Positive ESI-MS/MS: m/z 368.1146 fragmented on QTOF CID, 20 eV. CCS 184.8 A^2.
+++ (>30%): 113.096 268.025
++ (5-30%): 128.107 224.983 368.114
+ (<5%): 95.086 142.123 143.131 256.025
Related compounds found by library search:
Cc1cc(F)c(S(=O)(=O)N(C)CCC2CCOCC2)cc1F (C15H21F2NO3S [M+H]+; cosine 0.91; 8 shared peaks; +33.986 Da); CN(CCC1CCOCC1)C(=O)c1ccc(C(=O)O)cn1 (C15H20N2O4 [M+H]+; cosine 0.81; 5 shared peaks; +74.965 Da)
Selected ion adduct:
[M+H]+
Anyone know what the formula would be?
C15H20F3NO4S
Which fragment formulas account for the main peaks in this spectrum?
268.025 C9H9F3NO3S+; 256.025 C8H9F3NO3S+; 224.983 C7H4F3O3S+; 128.107 C7H14NO+; 113.096 C7H13O+; 95.086 C7H11+
Connectivity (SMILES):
CN(CCC1CCOCC1)S(=O)(=O)c1cccc(OC(F)(F)F)c1
Which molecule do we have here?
N-methyl-N-[2-(oxan-4-yl)ethyl]-3-(trifluoromethoxy)benzene-1-sulfonamide
